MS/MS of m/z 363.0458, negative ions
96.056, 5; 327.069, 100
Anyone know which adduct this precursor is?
[M+Cl]-
Molecule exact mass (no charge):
328.0761
Which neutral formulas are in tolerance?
C10H20N2O6S2 (+0.4 ppm), C13H17ClN4O2S (+1.0 ppm), C9H15F2N4O5P (+4.8 ppm); 44 CHNOPSFCl formulas within 5 ppm
Elemental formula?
C13H17ClN4O2S
Peak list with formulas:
327.069 C13H16ClN4O2S-, 96.056 C4H6N3-
In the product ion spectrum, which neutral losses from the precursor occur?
ClH (hydrogen chloride) to 327.069
Report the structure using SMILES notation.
Cc1nc(C)n(C(C)CNS(=O)(=O)c2ccc(Cl)cc2)n1
Instrument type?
Orbitrap ID-X
CE:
20% (normalized)
